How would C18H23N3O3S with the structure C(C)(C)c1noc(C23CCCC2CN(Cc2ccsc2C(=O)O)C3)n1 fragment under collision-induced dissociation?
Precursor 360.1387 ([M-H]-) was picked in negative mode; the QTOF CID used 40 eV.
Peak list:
abundant, above 30% of base peak | 123.015; 135.056; 137.071; 148.065; 176.083; 191.119; 219.095; 274.102
